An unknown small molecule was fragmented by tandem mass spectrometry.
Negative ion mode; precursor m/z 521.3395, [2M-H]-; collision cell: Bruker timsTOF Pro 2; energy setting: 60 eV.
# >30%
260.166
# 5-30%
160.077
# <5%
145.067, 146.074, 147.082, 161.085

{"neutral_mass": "261.1729", "fragments": "260.166 C16H22NO2-, 160.077 C10H10NO-", "formula": "C16H23NO2", "smiles": "Oc1ccc2c(c1)C(NC1CCCCC1O)CCC2", "name": "8-{[(1R,2R)-2-hydroxycyclohexyl]amino}-5,6,7,8-tetrahydronaphthalen-2-ol"}
